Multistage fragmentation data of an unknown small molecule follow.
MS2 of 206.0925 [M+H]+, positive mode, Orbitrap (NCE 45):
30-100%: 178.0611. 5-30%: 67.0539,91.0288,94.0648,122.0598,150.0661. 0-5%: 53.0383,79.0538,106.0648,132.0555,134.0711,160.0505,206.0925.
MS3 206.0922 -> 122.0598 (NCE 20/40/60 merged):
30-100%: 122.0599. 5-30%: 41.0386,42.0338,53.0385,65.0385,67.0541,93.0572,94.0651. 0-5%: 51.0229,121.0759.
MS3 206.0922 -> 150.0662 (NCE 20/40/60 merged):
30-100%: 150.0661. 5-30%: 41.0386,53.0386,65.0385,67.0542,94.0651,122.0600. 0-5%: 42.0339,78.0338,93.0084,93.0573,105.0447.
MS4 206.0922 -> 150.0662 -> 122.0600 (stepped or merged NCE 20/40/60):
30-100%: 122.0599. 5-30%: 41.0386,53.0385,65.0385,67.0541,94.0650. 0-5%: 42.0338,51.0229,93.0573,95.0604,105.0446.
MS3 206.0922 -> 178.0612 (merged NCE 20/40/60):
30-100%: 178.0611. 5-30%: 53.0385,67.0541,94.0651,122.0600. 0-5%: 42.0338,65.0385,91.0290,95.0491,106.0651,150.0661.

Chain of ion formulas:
C10H12N3O2+ -(C3H4O)-> C7H8N3O+ -(N2)-> C7H8NO+
C10H12N3O2+ -(C2H4)-> C8H8N3O2+
FORMULA	C10H11N3O2
SMILES	CCn1ncc2c(C(=O)O)cc(C)nc21
